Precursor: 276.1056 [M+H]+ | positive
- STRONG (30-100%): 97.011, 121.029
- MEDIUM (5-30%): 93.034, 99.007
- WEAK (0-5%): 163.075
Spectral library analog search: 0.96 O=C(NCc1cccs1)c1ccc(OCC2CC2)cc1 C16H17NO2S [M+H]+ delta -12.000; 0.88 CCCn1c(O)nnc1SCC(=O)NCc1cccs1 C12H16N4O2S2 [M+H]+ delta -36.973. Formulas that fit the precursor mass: C6H19FN5O2PS (+0.8 ppm), C15H17NO2S (+1.2 ppm), C8H20ClFN3O2P (+6.4 ppm); 25 CHNOPSFCl formulas within 10 ppm. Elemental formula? C15H17NO2S. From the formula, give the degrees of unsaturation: 8. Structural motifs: amide; benzene ring; thiophene. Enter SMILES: CC(C)Oc1ccc(C(=O)NCc2cccs2)cc1. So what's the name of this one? 4-(propan-2-yloxy)-N-[(thiophen-2-yl)methyl]benzamide. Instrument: Bruker timsTOF Pro 2. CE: 40 eV. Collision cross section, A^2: 169.0.
